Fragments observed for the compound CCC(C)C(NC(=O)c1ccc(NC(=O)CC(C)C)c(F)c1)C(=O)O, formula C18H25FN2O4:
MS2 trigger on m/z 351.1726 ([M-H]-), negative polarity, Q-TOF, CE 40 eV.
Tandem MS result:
> 30 % | 174.0925 [C11H12NO-]
5–30 % | 131.0376 [C8H5NO-]; 158.0611 [C10H8NO-]
≤ 5 % | 118.0300 [C7H4NO-]
